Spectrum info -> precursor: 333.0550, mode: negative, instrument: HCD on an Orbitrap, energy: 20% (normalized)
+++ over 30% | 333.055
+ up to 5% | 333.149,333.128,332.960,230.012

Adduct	[M-H]-
Neutral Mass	334.0621
Formula	C18H11ClN4O
